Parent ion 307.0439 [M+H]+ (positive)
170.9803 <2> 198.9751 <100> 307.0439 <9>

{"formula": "C14H15BrN2O", "smiles": "COc1ccc(Br)cc1CNCc1ccncc1", "instrument": "Orbitrap ID-X", "collision_energy": "NCE 20%"}
